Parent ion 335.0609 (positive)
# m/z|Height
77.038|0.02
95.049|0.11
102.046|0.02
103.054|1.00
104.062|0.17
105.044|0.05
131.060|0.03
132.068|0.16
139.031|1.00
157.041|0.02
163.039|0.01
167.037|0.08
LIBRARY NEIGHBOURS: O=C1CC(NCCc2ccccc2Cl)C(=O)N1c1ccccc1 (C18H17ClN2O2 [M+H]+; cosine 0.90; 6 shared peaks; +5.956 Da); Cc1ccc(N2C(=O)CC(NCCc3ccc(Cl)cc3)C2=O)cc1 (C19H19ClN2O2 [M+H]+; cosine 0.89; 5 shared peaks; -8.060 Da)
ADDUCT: [M+H]+
NEUTRAL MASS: 334.0543
FORMULA: C16H15ClN2O2S
SMILES: Cc1cc(S(=O)(=O)n2c(C)nc3ccccc32)c(C)cc1Cl
NAME: 1-(4-chloro-2,5-dimethylbenzenesulfonyl)-2-methyl-1H-1,3-benzodiazole
INSTRUMENT: Orbitrap ID-X
COLLISION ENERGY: 60% (normalized)
